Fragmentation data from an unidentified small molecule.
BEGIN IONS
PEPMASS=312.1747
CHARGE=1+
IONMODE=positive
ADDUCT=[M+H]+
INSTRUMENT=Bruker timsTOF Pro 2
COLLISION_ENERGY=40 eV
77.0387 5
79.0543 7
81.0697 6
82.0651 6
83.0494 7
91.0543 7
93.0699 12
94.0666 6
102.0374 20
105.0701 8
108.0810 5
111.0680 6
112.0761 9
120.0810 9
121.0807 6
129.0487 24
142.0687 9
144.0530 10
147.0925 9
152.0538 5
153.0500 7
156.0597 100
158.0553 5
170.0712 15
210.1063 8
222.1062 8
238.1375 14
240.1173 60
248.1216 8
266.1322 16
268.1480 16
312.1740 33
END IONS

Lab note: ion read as [M+H]+, so M = 312.1747 - 1.0073 = 311.1674 Da.
Got 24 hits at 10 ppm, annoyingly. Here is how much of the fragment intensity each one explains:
C15H25N3O2S +2.2 ppm, 90%
C13H27FNO4P +4.0 ppm, 73%
C12H23F2N3O4 +5.7 ppm, 65%
C8H22FN9OS +7.1 ppm, 87%
C15H22FN3O3 +9.3 ppm, 78%
Most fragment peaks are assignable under C15H25N3O2S, so it is kept (+2.2 ppm, RDBE 5).
Assigned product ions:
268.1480 C13H22N3OS+, loss of C2H4O
266.1322 C13H20N3OS+, loss of ethanol (C2H6O)
240.1173 C11H18N3OS+, loss of C4H8O
156.0597 C6H10N3S+, loss of C9H16O2
129.0487 C5H9N2S+, loss of C10H17NO2
Substructure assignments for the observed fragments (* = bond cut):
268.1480 *C1CC(O)C12CCN(c1nc(C(C)C)ns1)CC2
266.1322 *C1CC(O)C12CCN(c1nc(C(C)C)ns1)CC2
240.1173 *C(O)C1(*)CCN(c2nc(C(C)C)ns2)CC1
129.0487 *c1nc(C(C)C)ns1
Record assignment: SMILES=CCOC1CC(O)C12CCN(c1nc(C(C)C)ns1)CC2; formula=C15H25N3O2S
